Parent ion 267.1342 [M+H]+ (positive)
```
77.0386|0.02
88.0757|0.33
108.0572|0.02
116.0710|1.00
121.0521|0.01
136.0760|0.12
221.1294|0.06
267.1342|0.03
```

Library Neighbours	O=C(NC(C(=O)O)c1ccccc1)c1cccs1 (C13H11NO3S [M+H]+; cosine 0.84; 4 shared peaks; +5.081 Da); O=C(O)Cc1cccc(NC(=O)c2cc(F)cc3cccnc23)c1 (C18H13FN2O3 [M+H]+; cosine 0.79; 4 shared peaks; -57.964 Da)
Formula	C13H18N2O4
Precursor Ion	C13H19N2O4+
Fragments	136.0760 C8H10NO+; 116.0710 C5H10NO2+; 88.0757 C4H10NO+
Smiles	c1(NC(=O)CN(CC)CC(=O)O)cccc(OC)c1
Instrument	Bruker timsTOF Pro 2
Collision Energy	stepped 20/40/60 eV
Ccs	163.4
